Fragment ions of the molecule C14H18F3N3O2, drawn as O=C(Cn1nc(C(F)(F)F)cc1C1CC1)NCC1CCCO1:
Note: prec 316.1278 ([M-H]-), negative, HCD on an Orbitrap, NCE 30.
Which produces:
        mass    Abundance   Annotation
    316.1251         0.23 C14H17F3N3O2-
    189.0636         0.54    C8H8F3N2-
    187.0480         0.38    C8H6F3N2-
    169.0574         1.00    C8H7F2N2-
